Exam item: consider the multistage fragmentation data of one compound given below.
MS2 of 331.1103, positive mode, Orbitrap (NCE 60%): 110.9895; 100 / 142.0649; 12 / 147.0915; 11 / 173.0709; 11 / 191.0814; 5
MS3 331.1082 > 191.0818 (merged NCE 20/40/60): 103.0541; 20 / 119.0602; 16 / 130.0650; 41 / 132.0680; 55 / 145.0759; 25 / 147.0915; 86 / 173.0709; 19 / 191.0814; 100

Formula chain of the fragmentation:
C17H19N2O3S+ -(C7H8OS)-> C10H11N2O2+
Selected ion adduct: [M+H]+
Chemical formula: C17H18N2O3S
Putative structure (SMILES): CCOC(=O)Nc1ccc2c(c1)CCCN2C(=O)c1cccs1
